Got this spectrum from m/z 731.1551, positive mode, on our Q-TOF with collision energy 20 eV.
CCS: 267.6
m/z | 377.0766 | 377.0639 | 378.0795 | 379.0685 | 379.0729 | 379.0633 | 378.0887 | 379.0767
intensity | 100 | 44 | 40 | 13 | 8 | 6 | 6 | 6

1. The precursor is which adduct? [2M+Na]+
2. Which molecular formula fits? C14H18N4O3S2
3. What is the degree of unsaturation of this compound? 8
